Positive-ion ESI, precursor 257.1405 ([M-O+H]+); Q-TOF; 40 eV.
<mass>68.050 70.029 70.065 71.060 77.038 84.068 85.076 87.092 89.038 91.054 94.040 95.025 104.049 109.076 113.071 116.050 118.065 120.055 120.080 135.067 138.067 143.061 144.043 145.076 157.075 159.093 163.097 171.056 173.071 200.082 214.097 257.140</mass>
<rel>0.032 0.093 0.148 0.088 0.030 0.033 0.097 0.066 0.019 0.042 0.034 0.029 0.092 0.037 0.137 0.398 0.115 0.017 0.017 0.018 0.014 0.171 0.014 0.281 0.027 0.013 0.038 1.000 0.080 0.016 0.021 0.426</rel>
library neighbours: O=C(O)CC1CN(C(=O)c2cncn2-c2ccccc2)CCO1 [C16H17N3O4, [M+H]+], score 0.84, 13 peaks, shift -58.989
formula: C14H16N4O2
fragments: 171.056 C10H7N2O+, 145.076 C9H9N2+, 143.061 C9H7N2+, 116.050 C8H6N+, 113.071 C5H9N2O+
smiles: Cc1noc(C(C)Nc2ccc3c(c2)CCC(=O)N3)n1
